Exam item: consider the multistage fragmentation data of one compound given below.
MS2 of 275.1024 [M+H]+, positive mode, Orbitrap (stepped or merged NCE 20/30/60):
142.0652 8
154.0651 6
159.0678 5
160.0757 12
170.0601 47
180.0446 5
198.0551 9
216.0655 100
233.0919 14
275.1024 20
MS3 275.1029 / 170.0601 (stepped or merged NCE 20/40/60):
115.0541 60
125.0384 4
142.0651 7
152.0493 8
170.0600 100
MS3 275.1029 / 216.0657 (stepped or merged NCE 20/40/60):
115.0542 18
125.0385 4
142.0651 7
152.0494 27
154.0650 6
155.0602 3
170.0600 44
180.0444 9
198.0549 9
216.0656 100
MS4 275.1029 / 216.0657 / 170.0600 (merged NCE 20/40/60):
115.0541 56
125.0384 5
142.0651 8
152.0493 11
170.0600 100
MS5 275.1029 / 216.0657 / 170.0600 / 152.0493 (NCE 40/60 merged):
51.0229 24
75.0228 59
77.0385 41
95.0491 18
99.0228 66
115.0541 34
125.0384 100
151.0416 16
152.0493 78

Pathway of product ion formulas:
C14H15N2O4+, minus C3H7NO3 gives C11H8NO+
C14H15N2O4+, minus C2H5NO gives C12H10NO3+, minus CH2O2 gives C11H8NO+, minus H2O gives C11H6N+
Question: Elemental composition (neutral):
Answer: C14H14N2O4
Question: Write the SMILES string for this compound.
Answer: CC(=O)NC(Cc1cc(=O)[nH]c2ccccc12)C(=O)O
